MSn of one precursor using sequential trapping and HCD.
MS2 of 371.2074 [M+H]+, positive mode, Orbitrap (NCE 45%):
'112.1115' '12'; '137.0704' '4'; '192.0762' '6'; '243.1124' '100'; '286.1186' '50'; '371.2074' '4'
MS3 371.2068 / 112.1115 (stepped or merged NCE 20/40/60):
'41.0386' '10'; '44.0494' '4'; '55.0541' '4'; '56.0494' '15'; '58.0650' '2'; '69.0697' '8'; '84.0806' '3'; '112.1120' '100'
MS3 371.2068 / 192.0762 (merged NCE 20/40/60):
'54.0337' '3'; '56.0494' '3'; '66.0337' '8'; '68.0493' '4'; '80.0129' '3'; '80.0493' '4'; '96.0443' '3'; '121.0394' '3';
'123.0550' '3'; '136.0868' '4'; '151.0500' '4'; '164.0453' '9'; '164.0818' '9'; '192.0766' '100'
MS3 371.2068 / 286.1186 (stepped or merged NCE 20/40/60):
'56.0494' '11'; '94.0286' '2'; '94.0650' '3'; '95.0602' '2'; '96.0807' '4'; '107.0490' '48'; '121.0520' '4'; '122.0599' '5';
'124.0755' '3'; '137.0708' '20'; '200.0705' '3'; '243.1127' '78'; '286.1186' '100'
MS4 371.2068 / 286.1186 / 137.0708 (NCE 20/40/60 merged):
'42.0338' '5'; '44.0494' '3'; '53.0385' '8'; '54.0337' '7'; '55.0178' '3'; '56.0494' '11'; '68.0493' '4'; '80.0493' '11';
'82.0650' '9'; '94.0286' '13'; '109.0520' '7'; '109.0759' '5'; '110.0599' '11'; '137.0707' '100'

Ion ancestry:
C20H27N4O3+, minus C13H13N3O3 gives C7H14N+
C20H27N4O3+, minus C11H17NO gives C9H10N3O2+
C20H27N4O3+, minus C5H11N gives C15H16N3O3+, minus C8H7NO2 gives C7H9N2O+
Which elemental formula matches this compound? C20H26N4O3. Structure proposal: CN1C(=O)NC(c2ccc(O)cc2)C2=C1CN(CCN1CCCCC1)C2=O.
